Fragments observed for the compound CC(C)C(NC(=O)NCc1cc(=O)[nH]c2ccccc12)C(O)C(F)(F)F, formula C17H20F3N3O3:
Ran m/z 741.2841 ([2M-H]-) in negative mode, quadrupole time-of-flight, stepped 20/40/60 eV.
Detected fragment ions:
Dominant (>30%)	196.0585	370.1379 [C17H19F3N3O3-]
Intermediate (5-30%)	126.0562 [C6H8NO2-]	173.0717 [C10H9N2O-]	741.2849
Minor (<5%)	300.1334 [C14H17F3N3O-]
Collision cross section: 248.6
